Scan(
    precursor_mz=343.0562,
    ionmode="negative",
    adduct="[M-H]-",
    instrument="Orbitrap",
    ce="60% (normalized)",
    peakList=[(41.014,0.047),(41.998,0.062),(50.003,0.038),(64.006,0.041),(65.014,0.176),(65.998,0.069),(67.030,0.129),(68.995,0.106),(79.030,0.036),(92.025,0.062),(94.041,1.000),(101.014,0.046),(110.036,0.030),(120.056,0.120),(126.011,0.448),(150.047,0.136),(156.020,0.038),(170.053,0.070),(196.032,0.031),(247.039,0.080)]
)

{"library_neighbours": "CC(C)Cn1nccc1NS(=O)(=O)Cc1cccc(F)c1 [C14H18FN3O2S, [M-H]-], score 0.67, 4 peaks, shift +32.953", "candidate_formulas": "C11H18ClF5O2S (-0.4 ppm), C11H21ClN2O4S2 (+1.0 ppm), C14H20ClF3S2 (-3.6 ppm), C9H17F5N2O2S2 (-4.9 ppm), C14H12ClF3N4O (-4.9 ppm); 61 CHNOPSFCl formulas within 5 ppm", "formula": "C14H12ClF3N4O", "precursor_ion": "C14H11ClF3N4O-", "rdbe": "9", "smiles": "O=C(Nc1ccc(Cl)cc1)c1cnn2c1NCCC2C(F)(F)F"}
